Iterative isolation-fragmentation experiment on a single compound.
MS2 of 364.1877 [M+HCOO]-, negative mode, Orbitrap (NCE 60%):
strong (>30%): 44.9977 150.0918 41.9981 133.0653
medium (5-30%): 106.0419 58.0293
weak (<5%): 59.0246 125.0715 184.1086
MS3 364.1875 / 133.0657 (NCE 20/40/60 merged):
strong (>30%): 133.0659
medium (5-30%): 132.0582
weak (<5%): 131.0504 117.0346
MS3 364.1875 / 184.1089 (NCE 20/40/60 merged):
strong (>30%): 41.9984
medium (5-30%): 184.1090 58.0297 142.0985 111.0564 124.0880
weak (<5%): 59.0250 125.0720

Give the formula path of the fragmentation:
C18H26N3O5-, minus C9H17N3O4 gives C9H9O-
C18H26N3O5-, minus C10H12O3 gives C8H14N3O2-
1. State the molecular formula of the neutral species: C17H25N3O3
2. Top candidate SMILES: CC(=O)N1CCC(NC(=O)NC(C)Cc2ccc(O)cc2)CC1
